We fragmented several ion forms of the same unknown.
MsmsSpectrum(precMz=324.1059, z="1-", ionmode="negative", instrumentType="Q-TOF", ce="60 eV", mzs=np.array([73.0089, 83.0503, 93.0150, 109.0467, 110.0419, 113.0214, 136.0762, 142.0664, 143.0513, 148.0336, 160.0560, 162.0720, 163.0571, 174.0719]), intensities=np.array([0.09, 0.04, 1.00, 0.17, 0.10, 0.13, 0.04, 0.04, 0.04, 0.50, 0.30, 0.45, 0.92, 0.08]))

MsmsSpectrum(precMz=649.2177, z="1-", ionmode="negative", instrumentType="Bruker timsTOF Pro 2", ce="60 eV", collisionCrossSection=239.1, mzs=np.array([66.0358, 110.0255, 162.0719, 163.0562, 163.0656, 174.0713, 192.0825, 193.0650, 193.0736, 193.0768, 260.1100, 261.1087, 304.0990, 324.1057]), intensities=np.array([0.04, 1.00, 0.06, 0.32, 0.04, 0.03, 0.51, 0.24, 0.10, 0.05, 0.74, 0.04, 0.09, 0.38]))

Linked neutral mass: 325.1132 from 324.1059 as [M-H]-, 325.1125 from 649.2177 as [2M-H]-
{"formula": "C16H17F2NO4", "fragments": "from the [2M-H]- precursor, 324.1057 C16H16F2NO4-, 304.0990 C16H15FNO4-, 192.0825 C11H11FNO-, 163.0562 C10H8FO-, 162.0719 C10H9FN-", "smiles": "O=C(O)C1CC1C(=O)NC1(c2ccc(F)cc2F)CCOCC1"}
